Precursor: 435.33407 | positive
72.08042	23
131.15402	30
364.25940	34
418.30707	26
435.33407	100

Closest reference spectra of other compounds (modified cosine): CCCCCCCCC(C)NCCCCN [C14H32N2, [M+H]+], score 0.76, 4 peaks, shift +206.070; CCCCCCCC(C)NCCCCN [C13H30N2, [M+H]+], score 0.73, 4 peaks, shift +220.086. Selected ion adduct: [M+H]+. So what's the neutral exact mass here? 434.3257. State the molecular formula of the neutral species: C24H42N4O3. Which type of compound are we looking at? Amino acids, peptides, and analogues. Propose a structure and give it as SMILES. CCCC(=O)NC(Cc1ccc(O)cc1)C(=O)NCCCCCCCNCCCCN. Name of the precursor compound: Philanthotoxin-74. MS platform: Orbitrap ID-X. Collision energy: 20% (normalized).
